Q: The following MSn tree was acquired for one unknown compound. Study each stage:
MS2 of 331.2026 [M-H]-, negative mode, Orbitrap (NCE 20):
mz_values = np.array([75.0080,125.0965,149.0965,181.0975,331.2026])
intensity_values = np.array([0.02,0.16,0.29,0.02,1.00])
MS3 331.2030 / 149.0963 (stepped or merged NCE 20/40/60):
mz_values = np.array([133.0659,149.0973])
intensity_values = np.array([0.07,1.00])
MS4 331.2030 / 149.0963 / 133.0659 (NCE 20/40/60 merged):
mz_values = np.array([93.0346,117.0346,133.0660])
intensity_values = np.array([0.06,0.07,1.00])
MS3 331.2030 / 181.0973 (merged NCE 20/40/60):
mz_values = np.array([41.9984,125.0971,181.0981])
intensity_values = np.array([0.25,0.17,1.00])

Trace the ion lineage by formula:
C19H27N2O3-, minus C9H14N2O2 gives C10H13O-, minus CH4 gives C9H9O-
C19H27N2O3-, minus C10H14O gives C9H13N2O2-
Formula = C19H28N2O3
Smiles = CC(C)(C)c1ccc(OCC(=O)NNC(=O)C2CCCCC2)cc1
